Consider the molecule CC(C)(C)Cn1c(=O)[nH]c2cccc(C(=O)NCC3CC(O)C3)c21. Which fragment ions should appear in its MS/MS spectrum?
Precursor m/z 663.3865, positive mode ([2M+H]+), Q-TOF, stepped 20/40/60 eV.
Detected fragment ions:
#mz,abundance,label
84.0815,3,C5H10N+
161.0350,31,C8H5N2O2+
163.0507,6,C8H7N2O2+
231.1134,44,C13H15N2O2+
244.1091,17,C13H14N3O2+
262.1191,25,C13H16N3O3+
314.1882,3,C18H24N3O2+
332.1971,100,C18H26N3O3+
